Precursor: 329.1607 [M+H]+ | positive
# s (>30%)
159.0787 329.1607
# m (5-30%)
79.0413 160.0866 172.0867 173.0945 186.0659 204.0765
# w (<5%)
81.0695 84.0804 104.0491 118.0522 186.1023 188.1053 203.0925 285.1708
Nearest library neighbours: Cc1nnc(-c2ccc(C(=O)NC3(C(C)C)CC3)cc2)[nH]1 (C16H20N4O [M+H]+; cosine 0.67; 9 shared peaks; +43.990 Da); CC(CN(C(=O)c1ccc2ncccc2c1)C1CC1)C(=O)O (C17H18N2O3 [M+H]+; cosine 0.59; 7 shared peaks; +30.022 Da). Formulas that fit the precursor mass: C17H20N4O3 (-0.4 ppm), C11H26Cl2N6O (-3.3 ppm), C12H29ClN4S2 (+3.7 ppm), C17H23ClF2N2 (+5.0 ppm); 23 CHNOPSFCl formulas within 5 ppm. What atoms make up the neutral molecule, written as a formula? C17H20N4O3. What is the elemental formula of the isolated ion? C17H21N4O3+. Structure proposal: Cn1nc(-c2ccncc2)cc1C(=O)N1CCCCC1CC(=O)O. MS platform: Orbitrap ID-X. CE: merged NCE 20/60.
